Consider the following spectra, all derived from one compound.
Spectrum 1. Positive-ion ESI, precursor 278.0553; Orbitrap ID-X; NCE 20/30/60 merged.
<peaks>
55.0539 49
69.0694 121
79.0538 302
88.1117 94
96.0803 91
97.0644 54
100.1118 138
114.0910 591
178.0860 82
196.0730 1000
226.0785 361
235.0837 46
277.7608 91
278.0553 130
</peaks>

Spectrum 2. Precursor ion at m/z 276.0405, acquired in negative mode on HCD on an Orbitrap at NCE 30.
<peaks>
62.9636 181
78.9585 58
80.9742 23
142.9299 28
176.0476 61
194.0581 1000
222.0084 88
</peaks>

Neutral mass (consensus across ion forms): 277.0480 from 278.0553 as [M+H]+; 277.0478 from 276.0405 as [M-H]-
{"formula": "C6H17NO7P2", "fragments": "from the [M+H]+ precursor, 196.0730 C6H15NO4P+, 114.0910 C6H12NO+, 100.1118 C6H14N+, 88.1117 C5H14N+, 69.0694 C5H9+", "class": "Bisphosphonates", "smiles": "NCCCCCC(O)(P(=O)(O)O)P(=O)(O)O", "name": "Neridronic acid"}
